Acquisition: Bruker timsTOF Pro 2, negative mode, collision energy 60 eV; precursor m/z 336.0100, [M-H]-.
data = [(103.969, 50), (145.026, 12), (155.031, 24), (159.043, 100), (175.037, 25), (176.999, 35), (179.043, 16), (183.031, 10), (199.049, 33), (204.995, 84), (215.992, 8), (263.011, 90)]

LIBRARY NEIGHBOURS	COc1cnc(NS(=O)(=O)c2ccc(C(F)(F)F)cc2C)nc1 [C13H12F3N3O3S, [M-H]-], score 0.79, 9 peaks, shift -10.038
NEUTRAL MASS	337.0167
FORMULA	C11H10F3N3O2S2
FRAGMENTS	204.995 C8H4F3OS-, 176.999 C7H4F3S-, 159.043 C8H6F3-, 145.026 C7H4F3-
GROUPS	sulfonamide; benzene ring; trifluoromethyl
SMILES	Cc1nnc(NS(=O)(=O)c2cc(C(F)(F)F)ccc2C)s1
NAME	2-methyl-N-(5-methyl-1,3,4-thiadiazol-2-yl)-5-(trifluoromethyl)benzene-1-sulfonamide
